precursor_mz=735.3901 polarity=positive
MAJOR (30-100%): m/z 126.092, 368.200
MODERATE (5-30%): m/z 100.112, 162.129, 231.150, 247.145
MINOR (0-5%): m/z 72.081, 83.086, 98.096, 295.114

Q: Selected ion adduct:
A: [2M+H]+
Q: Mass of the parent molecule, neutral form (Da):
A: 367.1930
Q: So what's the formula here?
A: C18H29N3O3S
Q: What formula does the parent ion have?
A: C36H59N6O6S2+
Q: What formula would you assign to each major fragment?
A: 368.200 C18H30N3O3S+; 231.150 C14H19N2O+; 126.092 C7H12NO+; 100.112 C6H14N+; 98.096 C6H12N+
Q: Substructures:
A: sulfonamide; urea; benzene ring
Q: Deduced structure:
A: C1CCCCN(C(=O)NCc2ccc(S(=O)(=O)N(CC)CC)cc2)C1
Q: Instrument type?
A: Bruker timsTOF Pro 2
Q: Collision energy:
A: 60 eV
Q: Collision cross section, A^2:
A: 266.1
